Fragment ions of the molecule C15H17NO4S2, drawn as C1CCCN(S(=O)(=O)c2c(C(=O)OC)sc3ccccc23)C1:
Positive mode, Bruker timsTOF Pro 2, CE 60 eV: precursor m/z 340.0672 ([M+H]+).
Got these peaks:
mass = np.array([82.066,84.081,89.039,109.011,116.050,120.003,132.003,133.011,137.006,146.006,147.998,149.006,152.983,158.006,159.999,160.022,161.007,174.002,175.994,224.968])
rel_int = np.array([0.038,0.453,1.000,0.189,0.092,0.681,0.059,0.717,0.180,0.069,0.055,0.169,0.158,0.078,0.194,0.106,0.145,0.105,0.366,0.065])
ion = ["C5H8N+","C5H10N+","","","","","C8H4S+","C8H5S+","","","C8H4OS+","C8H5OS+","C7H5S2+","","C9H4OS+","","C9H5OS+","","C9H4O2S+","C9H5O3S2+"]
